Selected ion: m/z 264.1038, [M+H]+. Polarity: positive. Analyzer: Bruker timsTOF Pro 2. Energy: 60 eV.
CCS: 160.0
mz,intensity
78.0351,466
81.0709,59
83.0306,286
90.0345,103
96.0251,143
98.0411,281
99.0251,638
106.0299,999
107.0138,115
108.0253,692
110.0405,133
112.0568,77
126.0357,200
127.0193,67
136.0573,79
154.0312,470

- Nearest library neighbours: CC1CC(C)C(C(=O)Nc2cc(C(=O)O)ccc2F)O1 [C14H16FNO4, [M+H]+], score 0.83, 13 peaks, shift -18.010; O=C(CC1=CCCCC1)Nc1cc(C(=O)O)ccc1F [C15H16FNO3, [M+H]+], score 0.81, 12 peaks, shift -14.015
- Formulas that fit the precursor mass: C11H15F2NO4 (-1.5 ppm), C14H14FNO3 (+2.9 ppm), C8H15FN5O2P (+6.8 ppm), C9H17N3O4S (+9.7 ppm); 20 CHNOPSFCl formulas within 10 ppm
- What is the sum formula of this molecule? C14H14FNO3
- Ion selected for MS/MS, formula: C14H15FNO3+
- For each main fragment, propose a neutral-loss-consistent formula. 154.0312 C7H5FNO2+, 126.0357 C6H5FNO+, 108.0253 C6H3FN+
- RDB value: 8
- Identify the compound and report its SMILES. O=C(CC1C=CCC1)Nc1cc(C(=O)O)ccc1F
- Compound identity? 3-[2-(cyclopent-2-en-1-yl)acetamido]-4-fluorobenzoic acid
